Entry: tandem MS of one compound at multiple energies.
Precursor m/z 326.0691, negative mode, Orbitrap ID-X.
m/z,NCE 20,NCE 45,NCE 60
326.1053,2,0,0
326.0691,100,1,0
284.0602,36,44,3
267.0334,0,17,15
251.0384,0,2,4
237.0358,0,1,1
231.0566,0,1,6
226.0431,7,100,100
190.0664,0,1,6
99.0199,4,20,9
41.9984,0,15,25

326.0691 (C17H13ClN3O2-) dominates at low energy and 226.0431 (C14H9ClN-) at high energy.
Question: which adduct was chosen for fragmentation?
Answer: [M-H]-
Question: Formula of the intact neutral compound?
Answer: C17H14ClN3O2
Question: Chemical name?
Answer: N'-acetyl-5-chloro-3-phenyl-1H-indole-2-carbohydrazide
Question: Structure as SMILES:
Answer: CC(=O)NNC(=O)c1[nH]c2ccc(Cl)cc2c1-c1ccccc1
